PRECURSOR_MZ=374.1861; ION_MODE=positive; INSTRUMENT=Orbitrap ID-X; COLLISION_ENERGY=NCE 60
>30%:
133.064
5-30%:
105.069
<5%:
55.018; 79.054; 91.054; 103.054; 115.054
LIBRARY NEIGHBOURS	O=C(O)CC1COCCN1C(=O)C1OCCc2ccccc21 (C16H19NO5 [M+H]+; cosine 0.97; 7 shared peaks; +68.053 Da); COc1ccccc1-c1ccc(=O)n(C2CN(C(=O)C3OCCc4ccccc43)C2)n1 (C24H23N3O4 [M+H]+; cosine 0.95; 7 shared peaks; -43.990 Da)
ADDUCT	[M+H]+
CANDIDATE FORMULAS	C23H23N3O2 (-0.5 ppm), C15H27N5O4S (+1.2 ppm), C16H28F4NO2P (-1.5 ppm), C14H29ClFN3O5 (+2.3 ppm), C17H29Cl2N5 (-3.2 ppm); 34 CHNOPSFCl formulas within 5 ppm
FORMULA	C23H23N3O2
PRECURSOR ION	C23H24N3O2+
NAME	2-[1-(3,4-dihydro-1H-2-benzopyran-1-carbonyl)piperidin-4-yl]-1,8-naphthyridine
SMILES	O=C(C1OCCc2ccccc21)N1CCC(c2ccc3cccnc3n2)CC1
